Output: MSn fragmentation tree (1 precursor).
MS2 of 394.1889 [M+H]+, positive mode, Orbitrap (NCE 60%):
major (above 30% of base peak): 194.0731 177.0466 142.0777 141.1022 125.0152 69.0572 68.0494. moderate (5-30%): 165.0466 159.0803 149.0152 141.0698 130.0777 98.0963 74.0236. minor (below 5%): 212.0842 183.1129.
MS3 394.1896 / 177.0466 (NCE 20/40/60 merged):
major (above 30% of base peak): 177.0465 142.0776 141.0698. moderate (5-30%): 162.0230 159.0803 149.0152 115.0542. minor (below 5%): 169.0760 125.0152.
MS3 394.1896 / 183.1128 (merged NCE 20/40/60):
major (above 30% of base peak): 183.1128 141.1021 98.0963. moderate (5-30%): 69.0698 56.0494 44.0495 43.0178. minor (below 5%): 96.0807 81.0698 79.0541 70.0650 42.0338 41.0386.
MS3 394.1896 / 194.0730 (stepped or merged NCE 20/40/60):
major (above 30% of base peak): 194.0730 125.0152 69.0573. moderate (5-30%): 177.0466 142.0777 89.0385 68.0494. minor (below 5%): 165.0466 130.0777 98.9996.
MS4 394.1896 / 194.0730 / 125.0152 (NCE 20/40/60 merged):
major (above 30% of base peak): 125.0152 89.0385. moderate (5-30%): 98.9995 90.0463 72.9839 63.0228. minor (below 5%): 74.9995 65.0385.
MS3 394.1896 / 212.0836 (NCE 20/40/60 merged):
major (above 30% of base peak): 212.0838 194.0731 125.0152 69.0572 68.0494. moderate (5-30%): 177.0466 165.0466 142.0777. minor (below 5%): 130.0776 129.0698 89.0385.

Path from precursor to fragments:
C20H29ClN3O3+, minus C9H19N3O3 gives C11H10Cl+
C20H29ClN3O3+, minus C11H14ClNO gives C9H15N2O2+
C20H29ClN3O3+, minus C9H16N2O3 gives C11H13ClN+, minus C4H7N gives C7H6Cl+
C20H29ClN3O3+, minus C9H14N2O2 gives C11H15ClNO+
Write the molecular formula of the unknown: C20H28ClN3O3. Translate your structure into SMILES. C1CC(O)(Cc2cccc(Cl)c2)CN1C(=O)NCC1CCN(C(C)=O)CC1.
